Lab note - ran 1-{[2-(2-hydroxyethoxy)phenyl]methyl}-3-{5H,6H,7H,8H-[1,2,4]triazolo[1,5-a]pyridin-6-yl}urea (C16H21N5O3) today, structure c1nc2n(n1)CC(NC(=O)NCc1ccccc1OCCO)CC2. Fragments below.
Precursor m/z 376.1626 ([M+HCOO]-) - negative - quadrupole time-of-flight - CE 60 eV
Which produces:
81.0328 3 C5H5O-
93.0344 4 C6H5O-
105.0334 2 C7H5O-
106.0427 11 C5H4N3-
120.0425 3
120.0465 4 C7H6NO-
122.0607 100 C7H8NO-
137.0833 18 C6H9N4-
